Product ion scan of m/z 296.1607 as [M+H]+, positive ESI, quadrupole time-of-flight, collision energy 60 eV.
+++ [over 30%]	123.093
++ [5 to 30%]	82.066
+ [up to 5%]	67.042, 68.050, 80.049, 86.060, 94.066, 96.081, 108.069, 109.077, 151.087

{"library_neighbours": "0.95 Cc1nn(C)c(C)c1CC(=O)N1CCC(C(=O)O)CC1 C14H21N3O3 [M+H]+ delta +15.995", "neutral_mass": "295.1532", "formula": "C14H21N3O4", "fragments": "123.093 C7H11N2+; 86.060 C4H8NO+; 82.066 C5H8N+", "smiles": "Cc1nn(C)c(C)c1CC(=O)N1CCOCC1CC(=O)O"}
